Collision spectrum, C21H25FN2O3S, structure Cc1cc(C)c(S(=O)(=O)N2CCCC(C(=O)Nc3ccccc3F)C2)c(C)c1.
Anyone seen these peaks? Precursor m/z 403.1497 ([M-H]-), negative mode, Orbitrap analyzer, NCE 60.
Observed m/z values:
M, 5-30%: 266.1208, 201.1025, 198.0585, 182.0399, 144.0813, 119.0861, 64.9697
S, above 30% of base peak: 224.0744, 183.0479, 172.0762, 110.0406, 63.9619
